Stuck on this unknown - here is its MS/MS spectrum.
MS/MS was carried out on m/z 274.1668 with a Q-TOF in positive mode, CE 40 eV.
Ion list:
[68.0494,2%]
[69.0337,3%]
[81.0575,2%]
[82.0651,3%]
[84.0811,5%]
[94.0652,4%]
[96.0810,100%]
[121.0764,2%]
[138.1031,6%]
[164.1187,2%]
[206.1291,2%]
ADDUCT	[M+H]+
PRECURSOR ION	C14H20N5O+
FORMULA	C14H19N5O
RDBE	8
GROUPS	tertiary amine, pyrrolidine, pyrazole
SMILES	c1cnn(CC2CCCN2Cc2noc(C3CC3)n2)c1
